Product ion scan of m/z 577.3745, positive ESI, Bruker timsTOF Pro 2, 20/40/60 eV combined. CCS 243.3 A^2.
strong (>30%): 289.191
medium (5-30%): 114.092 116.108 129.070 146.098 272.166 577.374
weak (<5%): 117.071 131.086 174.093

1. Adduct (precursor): [2M+H]+
2. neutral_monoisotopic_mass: 288.1838
3. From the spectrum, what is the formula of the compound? C17H24N2O2
4. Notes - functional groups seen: amide; secondary amine; benzene ring; morpholine
5. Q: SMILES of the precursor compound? CC1CN(C(=O)Cc2cccc3c2CCNC3)C(C)CO1
